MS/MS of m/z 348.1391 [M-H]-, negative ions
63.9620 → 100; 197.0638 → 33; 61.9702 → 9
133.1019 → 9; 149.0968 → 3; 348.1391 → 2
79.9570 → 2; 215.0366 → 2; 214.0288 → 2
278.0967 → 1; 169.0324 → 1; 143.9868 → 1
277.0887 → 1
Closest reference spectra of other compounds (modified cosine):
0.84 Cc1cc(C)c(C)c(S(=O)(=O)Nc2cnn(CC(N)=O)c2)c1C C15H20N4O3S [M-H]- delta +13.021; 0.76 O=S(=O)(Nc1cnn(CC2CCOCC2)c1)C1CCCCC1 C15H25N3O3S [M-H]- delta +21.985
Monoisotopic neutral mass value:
349.1460
Anyone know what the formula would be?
C17H23N3O3S
PRECURSOR_FORMULA:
C17H22N3O3S-
Exercise: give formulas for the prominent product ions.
197.0638 C10H13O2S-; 133.1019 C10H13-; 63.9620 O2S-; 61.9702 NOS-
Sum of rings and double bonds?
8
Q: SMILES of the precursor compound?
Cc1cc(C)c(C)c(S(=O)(=O)Nc2cnn(C3CCOC3)c2)c1C
Instrument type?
Orbitrap ID-X
Energy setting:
60% (normalized)
